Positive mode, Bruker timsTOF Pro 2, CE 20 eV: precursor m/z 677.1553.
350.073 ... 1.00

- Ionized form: [2M+Na]+
- Formula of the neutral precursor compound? C14H12F3N3O3
- Proposed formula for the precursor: C28H24F6N6NaO6+
